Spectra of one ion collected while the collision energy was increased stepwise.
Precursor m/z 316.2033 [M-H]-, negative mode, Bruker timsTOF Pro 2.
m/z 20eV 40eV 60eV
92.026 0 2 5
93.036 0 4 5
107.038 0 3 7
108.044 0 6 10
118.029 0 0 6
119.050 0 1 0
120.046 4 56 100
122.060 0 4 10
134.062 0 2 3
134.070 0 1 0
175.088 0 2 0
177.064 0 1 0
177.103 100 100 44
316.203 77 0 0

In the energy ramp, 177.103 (C10H13N2O-) starts as the base peak and 120.046 (C7H6NO-) ends as it.
Annotated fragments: 177.103 C10H13N2O-, 122.060 C7H8NO-, 120.046 C7H6NO-, 108.044 C6H6NO-
Deduce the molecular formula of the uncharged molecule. C18H27N3O2
Assigned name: N-(2,2-dimethylcyclopentyl)-4-(3-hydroxyphenyl)piperazine-1-carboxamide
2D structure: CC1(C)CCCC1NC(=O)N1CCN(c2cccc(O)c2)CC1
